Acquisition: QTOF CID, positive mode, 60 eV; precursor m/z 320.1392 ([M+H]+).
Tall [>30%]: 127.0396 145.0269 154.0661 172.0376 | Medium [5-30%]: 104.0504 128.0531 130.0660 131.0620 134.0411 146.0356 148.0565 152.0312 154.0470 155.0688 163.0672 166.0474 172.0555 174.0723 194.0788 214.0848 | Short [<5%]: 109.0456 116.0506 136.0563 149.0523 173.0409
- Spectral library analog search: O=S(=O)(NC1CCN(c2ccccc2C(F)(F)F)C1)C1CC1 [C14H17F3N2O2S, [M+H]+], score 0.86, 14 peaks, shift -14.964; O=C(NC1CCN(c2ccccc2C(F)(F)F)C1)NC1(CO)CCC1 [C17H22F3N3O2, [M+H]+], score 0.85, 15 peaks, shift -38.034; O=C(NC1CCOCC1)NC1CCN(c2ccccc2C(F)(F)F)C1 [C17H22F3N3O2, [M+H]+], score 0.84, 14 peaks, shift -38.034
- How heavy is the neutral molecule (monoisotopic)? 319.1308
- Formula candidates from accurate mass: C12H17N9S (-2.6 ppm), C9H23FN3O6P (+3.4 ppm), C14H17F4N3O (+3.6 ppm), C10H24Cl2FN5O (-7.1 ppm), C13H19F2N3O4 (-7.6 ppm); 44 CHNOPSFCl formulas within 10 ppm
- Anyone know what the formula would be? C14H17F4N3O
- Assign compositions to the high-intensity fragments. 172.0555 C11H7FN+, 131.0620 C5H8FN2O+, 130.0660 C6H9FNO+, 116.0506 C5H7FNO+, 104.0504 C4H7FNO+
- What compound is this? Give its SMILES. O=C(NCCF)NC1CCN(c2ccccc2C(F)(F)F)C1
